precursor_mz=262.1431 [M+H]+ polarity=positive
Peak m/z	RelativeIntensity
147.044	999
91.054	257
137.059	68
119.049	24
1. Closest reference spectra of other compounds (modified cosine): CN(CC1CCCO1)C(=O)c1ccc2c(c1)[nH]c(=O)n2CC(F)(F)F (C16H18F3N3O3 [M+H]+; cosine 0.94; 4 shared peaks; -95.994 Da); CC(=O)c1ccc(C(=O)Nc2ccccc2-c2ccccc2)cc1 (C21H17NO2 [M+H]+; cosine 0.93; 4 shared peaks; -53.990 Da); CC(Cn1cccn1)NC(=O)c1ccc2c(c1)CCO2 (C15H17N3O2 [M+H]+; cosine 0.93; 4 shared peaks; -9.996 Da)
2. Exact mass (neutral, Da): 261.1365
3. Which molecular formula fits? C15H19NO3
4. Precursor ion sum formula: C15H20NO3+
5. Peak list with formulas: 147.044 C9H7O2+; 91.054 C7H7+
6. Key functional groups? amide; alcohol; benzene ring; piperidine
7. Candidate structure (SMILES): CC1(O)CCCN(C(=O)c2ccc3c(c2)CCO3)C1
8. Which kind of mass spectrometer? Orbitrap ID-X
9. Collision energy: NCE 60
